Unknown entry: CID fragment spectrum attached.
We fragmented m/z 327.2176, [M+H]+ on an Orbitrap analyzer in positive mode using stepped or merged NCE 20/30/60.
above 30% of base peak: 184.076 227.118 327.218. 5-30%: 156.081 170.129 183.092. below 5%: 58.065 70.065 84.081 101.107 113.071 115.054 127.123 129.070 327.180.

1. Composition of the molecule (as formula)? C19H26N4O
2. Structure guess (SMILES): CN1CCN(CCNC(=O)c2cc(-c3ccccc3)cn2C)CC1
3. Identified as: 1-METHYL-N-[2-(4-METHYLPIPERAZIN-1-YL)ETHYL]-4-PHENYL-1H-PYRROLE-2-CARBOXAMIDE
